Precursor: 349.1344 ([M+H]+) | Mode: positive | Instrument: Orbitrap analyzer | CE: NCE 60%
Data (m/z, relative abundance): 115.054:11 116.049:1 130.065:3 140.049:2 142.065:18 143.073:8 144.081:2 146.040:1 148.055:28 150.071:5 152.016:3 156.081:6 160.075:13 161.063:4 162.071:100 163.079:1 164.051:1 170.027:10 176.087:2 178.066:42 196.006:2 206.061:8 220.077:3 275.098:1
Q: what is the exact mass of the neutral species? 348.1274. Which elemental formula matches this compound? C21H17FN2O2. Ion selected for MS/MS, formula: C21H18FN2O2+. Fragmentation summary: 178.066 C10H9FNO+, 162.071 C10H9FN+, 160.075 C10H10NO+, 148.055 C9H7FN+, 142.065 C10H8N+. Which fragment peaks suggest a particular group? 130.065 = indolylmethyl (quinolinium). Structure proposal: Cc1c(Cc2ccc3ccccc3n2)c2cc(F)ccc2n1CC(=O)O.
